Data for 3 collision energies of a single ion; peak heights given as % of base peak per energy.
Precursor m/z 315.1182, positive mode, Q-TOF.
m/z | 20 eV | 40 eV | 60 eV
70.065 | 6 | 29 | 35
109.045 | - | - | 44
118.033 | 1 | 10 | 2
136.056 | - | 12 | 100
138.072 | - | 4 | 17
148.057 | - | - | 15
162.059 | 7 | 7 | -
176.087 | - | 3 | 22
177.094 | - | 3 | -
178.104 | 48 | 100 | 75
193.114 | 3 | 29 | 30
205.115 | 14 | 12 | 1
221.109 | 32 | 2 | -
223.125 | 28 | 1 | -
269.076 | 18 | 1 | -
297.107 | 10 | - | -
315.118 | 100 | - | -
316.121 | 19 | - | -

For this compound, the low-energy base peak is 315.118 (C14H20FN2O3S+) and the high-energy base peak is 136.056 (C8H7FN+).
Determine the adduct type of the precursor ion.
[M+H]+
Product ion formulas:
297.107 C14H18FN2O2S+, 269.076 C12H14FN2O2S+, 223.125 C12H19N2S+, 221.109 C12H14FN2O+, 205.115 C12H14FN2+, 193.114 C11H14FN2+, 178.104 C11H13FN+, 176.087 C11H11FN+
Formula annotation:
C14H19FN2O3S
In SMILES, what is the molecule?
CCS(=O)(=O)NC1CCCN(c2cc(C)ccc2F)C1=O
